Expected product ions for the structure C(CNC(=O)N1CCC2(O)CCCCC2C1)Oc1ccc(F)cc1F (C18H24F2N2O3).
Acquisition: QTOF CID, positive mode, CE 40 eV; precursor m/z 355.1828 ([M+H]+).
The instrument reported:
```
79.055 ... 9
93.071 ... 19
99.056 ... 7 C4H7N2O+
107.087 ... 9
109.102 ... 27 C8H13+
119.086 ... 17
121.102 ... 16
122.098 ... 58
136.076 ... 12
136.113 ... 14
138.128 ... 100 C9H16N+
164.108 ... 34
```
CCS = 183.3
